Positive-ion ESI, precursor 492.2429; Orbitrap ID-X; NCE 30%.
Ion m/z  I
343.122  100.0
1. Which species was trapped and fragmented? [M+H]+
2. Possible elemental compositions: C27H33N5O2S (+0.3 ppm), C15H34FN7O10 (+1.0 ppm), C21H35F2N5O4S (-4.4 ppm), C21H44Cl2NO5P (+4.5 ppm); 94 CHNOPSFCl formulas within 5 ppm
3. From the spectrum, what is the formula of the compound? C27H33N5O2S
4. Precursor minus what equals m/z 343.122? C10H15N
5. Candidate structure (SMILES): c1(CCC(C)NC(=O)CSc2cc(N3CCN(c4ccccc4OC)CC3)ncn2)ccccc1
6. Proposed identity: 2-({6-[4-(2-METHOXYPHENYL)PIPERAZIN-1-YL]PYRIMIDIN-4-YL}SULFANYL)-N-(4-PHENYLBUTAN-2-YL)ACETAMIDE
